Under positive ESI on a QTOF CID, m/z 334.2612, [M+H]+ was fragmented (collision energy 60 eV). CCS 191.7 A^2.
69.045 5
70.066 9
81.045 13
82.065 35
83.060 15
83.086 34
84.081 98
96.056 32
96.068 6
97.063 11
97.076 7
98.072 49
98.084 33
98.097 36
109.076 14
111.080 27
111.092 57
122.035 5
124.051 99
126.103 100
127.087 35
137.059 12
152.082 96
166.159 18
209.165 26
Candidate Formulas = C15H32FN5O2 (-0.2 ppm), C18H31N5O (+3.2 ppm), C17H35NO5 (+7.2 ppm); 7 CHNOPSFCl formulas within 10 ppm
Formula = C18H31N5O
Precursor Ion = C18H32N5O+
Diagnostic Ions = 84.081 = tetrahydropyridinium (piperidine type)
Groups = tertiary amine, urea, piperidine, pyrazole
Smiles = C1CCCC1CN1CCC(NC(=O)Nc2cc(CC)nn2C)CC1
Name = 1-[1-(cyclopentylmethyl)piperidin-4-yl]-3-(3-ethyl-1-methyl-1H-pyrazol-5-yl)urea
